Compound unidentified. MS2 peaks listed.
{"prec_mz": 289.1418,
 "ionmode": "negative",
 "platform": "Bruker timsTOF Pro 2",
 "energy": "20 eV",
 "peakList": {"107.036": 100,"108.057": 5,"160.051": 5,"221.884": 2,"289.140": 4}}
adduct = [M-H]-
formula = C13H18N6O2
smiles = n1cc[nH]c1-c1noc(C2CCN(C(=O)N(C)C)CC2)n1
